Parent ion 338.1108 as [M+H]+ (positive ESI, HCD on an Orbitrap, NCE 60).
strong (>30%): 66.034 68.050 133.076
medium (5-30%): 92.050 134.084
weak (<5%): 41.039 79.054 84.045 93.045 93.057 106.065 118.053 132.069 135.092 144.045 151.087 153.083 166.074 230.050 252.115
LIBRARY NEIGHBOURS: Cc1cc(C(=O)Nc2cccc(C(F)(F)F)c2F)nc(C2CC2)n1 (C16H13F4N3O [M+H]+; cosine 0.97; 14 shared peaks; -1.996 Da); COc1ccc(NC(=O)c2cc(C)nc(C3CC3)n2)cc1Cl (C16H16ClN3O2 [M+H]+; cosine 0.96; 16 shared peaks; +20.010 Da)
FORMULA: C16H14F3N3O2
SMILES: Cc1cc(C(=O)Nc2ccccc2OC(F)(F)F)nc(C2CC2)n1
